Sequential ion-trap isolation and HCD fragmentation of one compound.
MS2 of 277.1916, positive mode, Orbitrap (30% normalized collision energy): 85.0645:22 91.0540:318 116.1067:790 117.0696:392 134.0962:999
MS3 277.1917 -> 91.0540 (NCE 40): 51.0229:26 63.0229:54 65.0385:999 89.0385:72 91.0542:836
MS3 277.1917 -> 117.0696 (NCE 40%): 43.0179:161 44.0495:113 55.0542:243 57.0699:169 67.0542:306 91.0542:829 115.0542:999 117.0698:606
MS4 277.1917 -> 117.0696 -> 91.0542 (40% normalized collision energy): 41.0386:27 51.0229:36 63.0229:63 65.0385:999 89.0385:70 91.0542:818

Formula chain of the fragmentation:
C16H25N2O2+ -(C9H18N2O2)-> C7H7+
C16H25N2O2+ -(C7H16N2O2)-> C9H9+ -(C2H2)-> C7H7+
Question: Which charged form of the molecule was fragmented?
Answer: [M+H]+
Question: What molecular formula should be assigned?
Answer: C16H24N2O2
Question: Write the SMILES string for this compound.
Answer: CN(C(=O)C(N)CCc1ccccc1)C1CCOCC1
